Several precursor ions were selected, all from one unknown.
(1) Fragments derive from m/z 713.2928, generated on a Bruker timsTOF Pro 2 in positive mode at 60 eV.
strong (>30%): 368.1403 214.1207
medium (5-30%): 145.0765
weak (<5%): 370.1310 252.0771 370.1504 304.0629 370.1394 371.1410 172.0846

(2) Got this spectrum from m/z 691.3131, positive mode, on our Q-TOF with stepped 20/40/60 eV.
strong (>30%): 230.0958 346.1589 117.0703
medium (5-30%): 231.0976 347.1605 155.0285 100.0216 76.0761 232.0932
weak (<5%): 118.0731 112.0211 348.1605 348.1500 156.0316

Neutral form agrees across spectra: 345.1518 from 713.2928 as [2M+Na]+; 345.1529 from 691.3131 as [2M+H]+.
- So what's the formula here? C18H23N3O2S
- Fragment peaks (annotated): from the [2M+H]+ precursor, 230.0958 C9H16N3O2S+; 155.0285 C6H7N2OS+; 117.0703 C9H9+; 100.0216 C4H6NS+; 76.0761 C3H10NO+
- Report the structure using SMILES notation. Cc1ncc(CNC(=O)N(CCCO)C2CCc3ccccc32)s1
